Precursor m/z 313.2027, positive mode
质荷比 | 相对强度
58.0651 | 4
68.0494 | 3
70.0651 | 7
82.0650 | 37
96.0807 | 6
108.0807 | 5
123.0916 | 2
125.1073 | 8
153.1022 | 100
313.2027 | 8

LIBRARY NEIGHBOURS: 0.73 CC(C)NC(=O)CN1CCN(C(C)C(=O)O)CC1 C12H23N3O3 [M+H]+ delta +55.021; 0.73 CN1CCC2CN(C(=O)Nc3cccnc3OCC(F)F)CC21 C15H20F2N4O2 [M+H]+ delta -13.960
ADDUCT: [M+H]+
NEUTRAL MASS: 312.1950
FORMULA: C18H24N4O
FRAGMENTS: 153.1022 C8H13N2O+; 125.1073 C7H13N2+; 108.0807 C7H10N+; 96.0807 C6H10N+; 82.0650 C5H8N+; 70.0651 C4H8N+; 58.0651 C3H8N+
SMILES: CC(C)c1nc2ccccc2n1C1CN(C2CCCNC2=O)C1
INSTRUMENT: Orbitrap ID-X
COLLISION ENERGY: 30% (normalized)
